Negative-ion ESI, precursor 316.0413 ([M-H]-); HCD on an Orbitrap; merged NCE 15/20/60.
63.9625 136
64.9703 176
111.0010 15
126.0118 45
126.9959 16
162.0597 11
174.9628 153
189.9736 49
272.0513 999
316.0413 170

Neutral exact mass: 317.0489. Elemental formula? C13H16ClNO4S. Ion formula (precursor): C13H15ClNO4S-. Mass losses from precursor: CO2 (carbon dioxide) to 272.0513. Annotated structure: O=C(O)CC1CCCCN1S(=O)(=O)c1ccc(Cl)cc1.
